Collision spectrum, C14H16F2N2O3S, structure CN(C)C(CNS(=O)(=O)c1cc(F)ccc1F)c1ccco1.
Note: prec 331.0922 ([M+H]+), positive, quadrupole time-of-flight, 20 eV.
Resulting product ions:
80.0496:3 81.0336:2 108.0450:14 109.0525:36 286.0350:100 331.0926:6
